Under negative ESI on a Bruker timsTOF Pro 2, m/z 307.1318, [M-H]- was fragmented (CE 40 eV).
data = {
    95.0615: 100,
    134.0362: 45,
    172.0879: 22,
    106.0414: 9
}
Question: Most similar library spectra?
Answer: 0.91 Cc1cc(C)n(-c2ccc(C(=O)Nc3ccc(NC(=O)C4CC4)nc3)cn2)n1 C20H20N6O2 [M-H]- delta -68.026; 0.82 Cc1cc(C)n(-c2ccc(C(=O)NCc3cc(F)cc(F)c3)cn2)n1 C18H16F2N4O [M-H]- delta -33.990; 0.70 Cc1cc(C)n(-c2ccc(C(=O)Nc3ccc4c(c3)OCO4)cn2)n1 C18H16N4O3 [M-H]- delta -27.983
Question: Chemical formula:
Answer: C16H16N6O
Question: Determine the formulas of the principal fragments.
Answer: 172.0879 C10H10N3-; 134.0362 C6H4N3O-; 106.0414 C5H4N3-; 95.0615 C5H7N2-
Question: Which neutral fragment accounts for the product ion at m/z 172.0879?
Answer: C6H5N3O
Question: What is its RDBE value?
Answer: 12
Question: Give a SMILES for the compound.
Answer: Cc1cc(C)n(-c2ccc(C(=O)Nc3ccc(N)nc3)cn2)n1
